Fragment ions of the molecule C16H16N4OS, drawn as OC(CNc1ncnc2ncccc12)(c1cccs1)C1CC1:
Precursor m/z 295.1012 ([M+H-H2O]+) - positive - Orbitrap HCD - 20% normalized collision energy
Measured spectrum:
>30% at m/z 295.101 [C16H15N4S+].
5-30% at m/z 228.059, 147.066 [C7H7N4+], 268.090, 278.075 [C16H12N3S+], 149.042 [C9H9S+].
<5% at m/z 186.102.
